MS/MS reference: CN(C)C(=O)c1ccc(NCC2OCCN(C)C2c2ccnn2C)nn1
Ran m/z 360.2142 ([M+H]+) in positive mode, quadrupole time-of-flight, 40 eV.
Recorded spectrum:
strong (>30%): 125.072 [C6H9N2O+] 179.093 [C8H11N4O+]
medium (5-30%): 72.045 [C3H6NO+] 86.060 [C4H8NO+] 95.061 [C5H7N2+] 112.076 [C6H10NO+] 182.129 [C9H16N3O+] 285.147 [C14H17N6O+]
weak (<5%): 99.068 109.076 [C6H9N2+] 134.035 [C6H4N3O+] 137.071 [C7H9N2O+] 151.087 [C8H11N2O+] 194.128 [C10H16N3O+]
